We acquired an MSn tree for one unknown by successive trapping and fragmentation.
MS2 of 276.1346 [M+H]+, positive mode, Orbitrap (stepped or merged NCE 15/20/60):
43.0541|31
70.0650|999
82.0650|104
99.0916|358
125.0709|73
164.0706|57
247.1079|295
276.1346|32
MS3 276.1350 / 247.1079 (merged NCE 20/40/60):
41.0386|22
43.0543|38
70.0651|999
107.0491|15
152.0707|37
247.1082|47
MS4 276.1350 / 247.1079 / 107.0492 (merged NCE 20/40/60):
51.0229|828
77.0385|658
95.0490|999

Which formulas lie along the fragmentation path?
C14H18N3O3+, minus CH3N gives C13H15N2O3+, minus C6H8N2O2 gives C7H7O+
Question: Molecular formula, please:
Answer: C14H17N3O3
Question: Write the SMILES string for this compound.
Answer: O=C(Nc1cccc2c1OCCO2)NC1C2CNCC21
